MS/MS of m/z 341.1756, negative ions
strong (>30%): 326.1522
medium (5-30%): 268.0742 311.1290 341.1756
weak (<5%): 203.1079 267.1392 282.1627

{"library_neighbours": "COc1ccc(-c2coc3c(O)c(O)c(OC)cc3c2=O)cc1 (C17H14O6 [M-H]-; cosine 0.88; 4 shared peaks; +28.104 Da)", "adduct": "[M-H]-", "neutral_mass": "342.1831", "candidate_formulas": "C19H28F2OS (0.0 ppm), C21H26O4 (-0.7 ppm), C12H28FN4O4P (-1.0 ppm), C22H22N4 (-4.6 ppm); 22 CHNOPSFCl formulas within 5 ppm", "formula": "C21H26O4", "fragments": "326.1522 C20H22O4-; 311.1290 C19H19O4-; 268.0742 C16H12O4-", "neutral_losses": "CH3 (a methyl radical) to 326.1522", "rdbe": "9", "name": "Neotriptophenolide", "smiles": "COc1c(C(C)C)cc(O)c2c1CCC1C3=C(CCC21C)C(=O)OC3", "main_genus": "Tripterygium", "instrument": "Orbitrap ID-X", "collision_energy": "NCE 20/30/60 merged"}
